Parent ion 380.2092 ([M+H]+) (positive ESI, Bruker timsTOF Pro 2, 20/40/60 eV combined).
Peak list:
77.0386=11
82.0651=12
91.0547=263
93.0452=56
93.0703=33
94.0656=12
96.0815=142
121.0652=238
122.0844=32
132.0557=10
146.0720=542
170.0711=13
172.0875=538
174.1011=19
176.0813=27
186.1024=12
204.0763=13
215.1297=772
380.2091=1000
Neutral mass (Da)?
379.2008
Assign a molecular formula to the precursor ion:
C21H26N5O2+
What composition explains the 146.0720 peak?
C8H8N3+
Neutral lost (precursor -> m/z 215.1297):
C9H11NO2
Which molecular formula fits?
C21H25N5O2
Total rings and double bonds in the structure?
12
Give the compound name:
N-[(2-methoxyphenyl)methyl]-2-(3-{[1,2,4]triazolo[4,3-a]pyridin-3-yl}piperidin-1-yl)acetamide
Structure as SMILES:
COc1ccccc1CNC(=O)CN1CCCC(c2nnc3ccccn23)C1
